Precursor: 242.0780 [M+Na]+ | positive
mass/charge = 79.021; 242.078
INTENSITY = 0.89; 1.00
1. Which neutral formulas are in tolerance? C7H14ClN5O (+0.4 ppm), C6H14N5O2P (+1.2 ppm), C7H13F4NO2 (+2.5 ppm), C10H15F2NS (-2.5 ppm), C12H13NO3 (-3.5 ppm)
2. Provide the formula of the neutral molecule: C12H13NO3
3. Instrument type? Orbitrap ID-X
4. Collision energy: NCE 30%
